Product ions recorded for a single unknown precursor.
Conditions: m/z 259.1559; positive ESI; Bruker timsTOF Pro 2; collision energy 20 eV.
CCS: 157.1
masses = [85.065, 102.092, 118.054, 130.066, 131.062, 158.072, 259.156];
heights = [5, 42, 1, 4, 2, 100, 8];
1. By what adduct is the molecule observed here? [M+H]+
2. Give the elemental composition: C14H18N4O
3. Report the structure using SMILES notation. c1cncc(-c2n[nH]cc2CNCC2CCCO2)c1
